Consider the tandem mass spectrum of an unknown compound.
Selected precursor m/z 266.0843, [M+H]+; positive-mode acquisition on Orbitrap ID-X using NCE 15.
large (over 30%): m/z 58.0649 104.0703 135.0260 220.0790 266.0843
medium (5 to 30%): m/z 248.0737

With [M+H]+ as the ion type, we get M = 266.0843 - 1.0073 = 265.0770.
Candidates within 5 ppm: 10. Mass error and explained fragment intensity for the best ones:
C13H15NO3S -0.9 ppm, 100%
C7H14F3NO6 -1.1 ppm, 73%
C7H16N5O2PS +3.0 ppm, 65%
C10H13F2NO5 +3.2 ppm, 38%
C8H15F4NO2S +4.0 ppm, 38%
C13H15NO3S is favoured by the fragmentation data (-0.9 ppm; RDBE 7).
Peak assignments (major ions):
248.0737 C13H14NO2S+, loss of water (H2O)
220.0790 C12H14NOS+, loss of formic acid (or H2O + CO) (CH2O2)
135.0260 C8H7S+, loss of C5H9NO3
104.0703 C4H10NO2+, loss of C9H6OS
58.0649 C3H8N+, loss of C10H8O3S
Our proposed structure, CC(C)(NC(=O)C1CSc2ccccc21)C(=O)O, matches the formula C13H15NO3S.
